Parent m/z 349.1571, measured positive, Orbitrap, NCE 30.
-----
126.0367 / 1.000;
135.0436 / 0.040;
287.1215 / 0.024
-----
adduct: [M+H]+
candidate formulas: C11H27ClFN4O3P (+1.4 ppm), C11H21FN8O2S (+1.7 ppm), C18H24N2O3S (-2.7 ppm), C10H26ClFN6O2S (-3.5 ppm), C14H26ClN4O2P (+4.7 ppm); 36 CHNOPSFCl formulas within 5 ppm
formula: C18H24N2O3S
fragments: 126.0367 C6H8NS+
smiles: O=C(NCCCc1ccccc1)NCC(OCCO)c1cccs1
